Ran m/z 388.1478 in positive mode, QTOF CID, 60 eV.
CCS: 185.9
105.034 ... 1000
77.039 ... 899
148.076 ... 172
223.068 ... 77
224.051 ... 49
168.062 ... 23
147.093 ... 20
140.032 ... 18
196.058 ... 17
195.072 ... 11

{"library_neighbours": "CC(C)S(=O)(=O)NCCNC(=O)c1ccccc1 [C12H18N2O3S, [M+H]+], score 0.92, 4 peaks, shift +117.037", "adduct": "[M+H]+", "neutral_mass": "387.1394", "formula": "C20H19F2N3O3", "fragments": "148.076 C9H10NO+, 105.034 C7H5O+, 77.039 C6H5+", "smiles": "O=C(NCCNC(=O)C1CCN(c2ccc(F)c(F)c2)C1=O)c1ccccc1", "name": "N-(2-{[1-(3,4-difluorophenyl)-2-oxopyrrolidin-3-yl]formamido}ethyl)benzamide"}
